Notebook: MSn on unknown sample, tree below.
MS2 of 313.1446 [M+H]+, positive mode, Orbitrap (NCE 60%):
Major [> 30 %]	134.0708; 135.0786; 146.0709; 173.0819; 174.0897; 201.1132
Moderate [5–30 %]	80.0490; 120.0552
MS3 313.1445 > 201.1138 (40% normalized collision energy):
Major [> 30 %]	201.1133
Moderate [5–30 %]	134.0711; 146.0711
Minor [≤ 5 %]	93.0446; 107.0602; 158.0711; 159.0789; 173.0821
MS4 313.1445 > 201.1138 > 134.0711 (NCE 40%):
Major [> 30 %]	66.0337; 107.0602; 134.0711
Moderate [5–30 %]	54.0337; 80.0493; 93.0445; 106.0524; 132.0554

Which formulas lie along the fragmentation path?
C17H18FN4O+ -(C6H5FO)-> C11H13N4+
So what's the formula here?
C17H17FN4O
Resolved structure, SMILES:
Fc1ccc(OCCNc2nccn3nc(C4CC4)cc23)cc1
